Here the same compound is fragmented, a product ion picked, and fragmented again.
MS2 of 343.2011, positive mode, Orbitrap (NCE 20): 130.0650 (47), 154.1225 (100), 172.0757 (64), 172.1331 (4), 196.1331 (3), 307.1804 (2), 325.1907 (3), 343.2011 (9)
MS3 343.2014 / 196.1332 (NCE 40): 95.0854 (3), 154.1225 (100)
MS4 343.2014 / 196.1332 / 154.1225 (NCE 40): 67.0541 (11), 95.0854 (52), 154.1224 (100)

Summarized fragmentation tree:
C20H27N2O3+, minus C9H9NO gives C11H18NO2+, minus C2H2O gives C9H16NO+
1. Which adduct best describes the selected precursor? [M+H]+
2. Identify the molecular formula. C20H26N2O3
3. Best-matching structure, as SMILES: c12ccccc1c(CCC(=O)NCC1(CC(=O)O)CCCCC1)c[nH]2
